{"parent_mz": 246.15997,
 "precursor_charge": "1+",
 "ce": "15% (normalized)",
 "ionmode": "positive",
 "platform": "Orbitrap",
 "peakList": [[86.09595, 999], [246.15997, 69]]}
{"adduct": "[M+H]+", "candidate_formulas": "C14H19N3O (-0.5 ppm), C9H19F4N3 (+4.8 ppm)", "formula": "C14H19N3O", "groups": "tertiary amine; benzene ring", "name": "Oxolamine", "smiles": "CCN(CC)CCc1nc(-c2ccccc2)no1"}
